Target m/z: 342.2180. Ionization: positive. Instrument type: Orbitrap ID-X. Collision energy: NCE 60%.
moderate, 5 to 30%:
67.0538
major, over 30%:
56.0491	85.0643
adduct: [M+H]+
formula: C20H27N3O2
fragments: 85.0643 C5H9O+, 67.0538 C5H7+, 56.0491 C3H6N+
smiles: CC(C)(C)c1nc2ccccc2n1C1CN(C(=O)C2CCCCO2)C1
